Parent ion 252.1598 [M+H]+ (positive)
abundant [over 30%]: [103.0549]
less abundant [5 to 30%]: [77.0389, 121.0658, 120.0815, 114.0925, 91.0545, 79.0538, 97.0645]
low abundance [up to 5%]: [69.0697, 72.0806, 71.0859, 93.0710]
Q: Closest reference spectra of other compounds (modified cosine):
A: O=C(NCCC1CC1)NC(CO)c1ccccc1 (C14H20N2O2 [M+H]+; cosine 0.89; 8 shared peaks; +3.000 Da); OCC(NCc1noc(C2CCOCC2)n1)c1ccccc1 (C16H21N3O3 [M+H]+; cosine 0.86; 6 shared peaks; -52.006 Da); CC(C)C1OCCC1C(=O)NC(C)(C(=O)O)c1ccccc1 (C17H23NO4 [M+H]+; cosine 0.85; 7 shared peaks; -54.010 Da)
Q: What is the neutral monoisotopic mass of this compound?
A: 251.1521
Q: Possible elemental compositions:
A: C14H21NO3 (+1.5 ppm), C12H23F2NS (+2.4 ppm), C12H18FN5 (-8.4 ppm); 8 CHNOPSFCl formulas within 10 ppm
Q: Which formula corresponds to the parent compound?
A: C14H21NO3
Q: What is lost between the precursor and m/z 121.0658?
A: C6H13NO2
Q: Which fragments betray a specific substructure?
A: 91.0545 = benzyl/tropylium, 77.0389 = phenyl
Q: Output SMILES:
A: CC(C)C(O)CC(=O)NC(CO)c1ccccc1
Q: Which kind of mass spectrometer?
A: Bruker timsTOF Pro 2
Q: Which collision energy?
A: 40 eV
Q: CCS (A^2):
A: 159.7
